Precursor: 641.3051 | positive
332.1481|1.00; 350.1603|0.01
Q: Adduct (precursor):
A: [2M+Na]+
Q: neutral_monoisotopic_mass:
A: 309.1590
Q: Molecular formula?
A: C17H19N5O
Q: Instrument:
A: Bruker timsTOF Pro 2
Q: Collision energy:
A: 40 eV
Q: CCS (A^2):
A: 265.2
